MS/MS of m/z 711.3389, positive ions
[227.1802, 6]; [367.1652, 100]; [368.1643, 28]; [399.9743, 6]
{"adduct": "[2M+Na]+", "neutral_mass": "344.1736", "formula": "C19H24N2O4", "smiles": "CCc1cccc2c(CC(=O)NCC3(C(=O)O)CCOCC3)c[nH]c12", "instrument": "Bruker timsTOF Pro 2", "collision_energy": "20/40/60 eV combined"}
